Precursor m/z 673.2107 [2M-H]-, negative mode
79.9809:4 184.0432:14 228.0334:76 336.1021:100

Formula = C15H19N3O4S
Precursor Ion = C30H37N6O8S2-
Smiles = CCc1cc(CNS(=O)(=O)c2cc(C(=O)O)cc(C)c2C)[nH]n1
Instrument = Bruker timsTOF Pro 2
Collision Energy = stepped 20/40/60 eV
Ccs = 246.9
